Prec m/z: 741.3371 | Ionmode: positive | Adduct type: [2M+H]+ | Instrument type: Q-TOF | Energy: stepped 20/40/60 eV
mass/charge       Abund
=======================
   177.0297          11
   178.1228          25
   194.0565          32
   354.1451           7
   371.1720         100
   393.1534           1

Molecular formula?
C19H22N4O4
MS2 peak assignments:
371.1720 C19H23N4O4+, 354.1451 C19H20N3O4+, 194.0565 C8H8N3O3+, 178.1228 C11H16NO+, 177.0297 C8H5N2O3+
Structure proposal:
COc1ncc(NC(=O)N2CCOCC2Cc2ccccc2)cc1C(N)=O
